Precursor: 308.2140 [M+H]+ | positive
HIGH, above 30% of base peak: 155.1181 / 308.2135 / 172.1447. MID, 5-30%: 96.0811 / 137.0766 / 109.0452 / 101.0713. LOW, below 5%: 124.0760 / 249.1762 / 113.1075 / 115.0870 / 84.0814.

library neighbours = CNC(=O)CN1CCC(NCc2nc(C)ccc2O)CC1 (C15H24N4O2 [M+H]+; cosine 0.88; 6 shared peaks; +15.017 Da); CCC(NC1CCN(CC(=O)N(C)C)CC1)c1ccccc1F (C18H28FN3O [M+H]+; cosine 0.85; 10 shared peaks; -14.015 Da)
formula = C17H26FN3O
fragments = 172.1447 C8H18N3O+, 155.1181 C8H15N2O+, 96.0811 C6H10N+
rdbe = 6
smiles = CCC(NC1CCN(CC(=O)NC)CC1)c1cccc(F)c1
instrument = Bruker timsTOF Pro 2
collision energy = 20 eV
ccs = 172.9
